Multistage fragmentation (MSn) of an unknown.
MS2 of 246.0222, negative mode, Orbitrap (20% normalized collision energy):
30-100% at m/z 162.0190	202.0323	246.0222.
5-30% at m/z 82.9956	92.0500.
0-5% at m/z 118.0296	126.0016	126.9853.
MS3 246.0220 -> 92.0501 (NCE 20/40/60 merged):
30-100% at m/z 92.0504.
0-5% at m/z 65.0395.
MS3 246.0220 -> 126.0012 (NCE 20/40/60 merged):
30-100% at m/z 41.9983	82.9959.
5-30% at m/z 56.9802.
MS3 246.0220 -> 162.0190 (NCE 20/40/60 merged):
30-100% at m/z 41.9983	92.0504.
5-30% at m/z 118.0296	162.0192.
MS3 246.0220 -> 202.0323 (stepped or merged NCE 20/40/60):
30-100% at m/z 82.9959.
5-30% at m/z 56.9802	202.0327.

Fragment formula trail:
C12H8NO3S- -(C6H2O3S)-> C6H6N-
C12H8NO3S- -(C7H4O2)-> C5H4NOS-
C12H8NO3S- -(C4H4S)-> C8H4NO3-
C12H8NO3S- -(CO2)-> C11H8NOS-
Adduct	[M-H]-
Formula	C12H9NO3S
Smiles	C(=O)(O)c1cccc(NC(=O)c2cccs2)c1
